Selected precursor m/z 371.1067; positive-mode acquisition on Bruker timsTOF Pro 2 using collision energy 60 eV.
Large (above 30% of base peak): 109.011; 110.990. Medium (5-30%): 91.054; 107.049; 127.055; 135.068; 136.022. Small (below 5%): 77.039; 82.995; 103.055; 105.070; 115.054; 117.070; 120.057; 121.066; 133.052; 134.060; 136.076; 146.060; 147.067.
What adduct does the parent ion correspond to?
[M+H]+
Neutral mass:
370.0987
Q: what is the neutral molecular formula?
C19H18N2O4S
2D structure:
O=C(Cc1coc(-c2cccs2)n1)N1CCOC(c2cccc(O)c2)C1
